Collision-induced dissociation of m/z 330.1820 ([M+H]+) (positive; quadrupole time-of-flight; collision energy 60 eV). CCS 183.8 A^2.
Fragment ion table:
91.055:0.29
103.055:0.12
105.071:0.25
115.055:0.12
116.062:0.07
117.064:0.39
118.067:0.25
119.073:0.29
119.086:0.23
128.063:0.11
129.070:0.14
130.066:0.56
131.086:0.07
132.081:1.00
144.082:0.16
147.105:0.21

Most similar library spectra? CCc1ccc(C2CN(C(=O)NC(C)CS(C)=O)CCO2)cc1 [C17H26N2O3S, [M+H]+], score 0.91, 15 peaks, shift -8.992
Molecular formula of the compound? C18H23N3O3
Which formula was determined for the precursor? C18H24N3O3+
Assigned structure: CCc1ccc(C2CN(C(=O)NCc3cc(C)no3)CCO2)cc1
